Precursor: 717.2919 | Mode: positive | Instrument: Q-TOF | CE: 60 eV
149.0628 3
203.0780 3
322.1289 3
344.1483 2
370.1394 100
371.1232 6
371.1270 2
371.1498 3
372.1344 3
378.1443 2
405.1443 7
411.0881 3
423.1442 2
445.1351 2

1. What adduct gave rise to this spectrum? [2M+Na]+
2. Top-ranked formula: C14H25N3O5S
3. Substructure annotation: carboxylic acid, methoxy, nitrile, sulfonamide, piperidine
4. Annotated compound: 1-[(2-cyano-2-methylethyl)(ethyl)sulfamoyl]-4-(methoxymethyl)piperidine-4-carboxylic acid
5. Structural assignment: N#CC(C)CN(CC)S(=O)(=O)N1CCC(COC)(C(=O)O)CC1
